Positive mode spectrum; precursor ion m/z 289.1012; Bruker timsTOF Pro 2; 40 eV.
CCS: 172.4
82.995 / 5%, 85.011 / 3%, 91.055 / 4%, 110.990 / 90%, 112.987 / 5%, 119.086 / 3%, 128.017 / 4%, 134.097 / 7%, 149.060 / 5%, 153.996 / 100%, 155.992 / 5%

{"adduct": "[M+H]+", "formula": "C15H16N2O2S", "fragments": "153.996 C6H4NO2S+; 134.097 C9H12N+; 128.017 C5H6NOS+; 110.990 C5H3OS+; 91.055 C7H7+; 85.011 C4H5S+; 82.995 C4H3S+", "diagnostic_ions": "91.055 = benzyl/tropylium", "groups": "amide, benzene ring, thiophene", "smiles": "c1(C)ccc(NC(=O)c2ccc(C(N)=O)s2)cc1CC", "name": "N2-(3-ethyl-4-methylphenyl)thiophene-2,5-dicarboxamide"}
